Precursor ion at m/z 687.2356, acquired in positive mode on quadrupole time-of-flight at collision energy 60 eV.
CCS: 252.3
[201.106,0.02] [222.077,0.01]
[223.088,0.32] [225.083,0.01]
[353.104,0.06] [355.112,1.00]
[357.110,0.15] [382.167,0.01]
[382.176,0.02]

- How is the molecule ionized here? [2M+Na]+
- Proposed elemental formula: C14H24N2O3S2
- Assign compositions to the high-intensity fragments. 223.088 C9H16N2NaOS+
- Which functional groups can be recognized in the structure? amide; sulfonamide; thioether; pyrrolidine
- Enter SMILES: O=C(C1CCCN1S(=O)(=O)C1CCCC1)N1CCSCC1
